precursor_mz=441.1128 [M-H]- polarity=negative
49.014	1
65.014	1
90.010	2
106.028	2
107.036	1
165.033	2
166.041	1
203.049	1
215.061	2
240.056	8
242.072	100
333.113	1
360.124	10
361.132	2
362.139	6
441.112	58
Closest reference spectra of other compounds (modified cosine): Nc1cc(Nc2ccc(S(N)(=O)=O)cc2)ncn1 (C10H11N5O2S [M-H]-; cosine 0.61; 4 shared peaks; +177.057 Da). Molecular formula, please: C23H18N6O2S. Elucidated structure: NS(=O)(=O)c1ccc(Nc2nc(-c3cccc(-c4ccccc4)c3)c3[nH]cnc3n2)cc1. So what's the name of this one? CDK2 inhibitor 73. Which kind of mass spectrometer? Orbitrap ID-X, MSn scans merged into one pseudo-MS2. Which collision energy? merged NCE 20/40/60.
